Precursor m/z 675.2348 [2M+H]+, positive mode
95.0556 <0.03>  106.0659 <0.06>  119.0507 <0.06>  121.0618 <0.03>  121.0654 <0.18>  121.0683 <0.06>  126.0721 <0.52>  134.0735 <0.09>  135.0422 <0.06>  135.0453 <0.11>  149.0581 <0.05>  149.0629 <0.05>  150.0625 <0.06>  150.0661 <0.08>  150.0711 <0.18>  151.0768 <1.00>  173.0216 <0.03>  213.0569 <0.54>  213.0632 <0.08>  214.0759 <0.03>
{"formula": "C17H20FNO3S", "fragments": "150.0711 C9H9FN+", "smiles": "COc1cc(C(C)Nc2cc(C)ccc2F)ccc1S(C)(=O)=O", "name": "2-fluoro-N-[1-(4-methanesulfonyl-3-methoxyphenyl)ethyl]-5-methylaniline", "instrument": "Bruker timsTOF Pro 2", "collision_energy": "60 eV", "ccs": "247.6"}
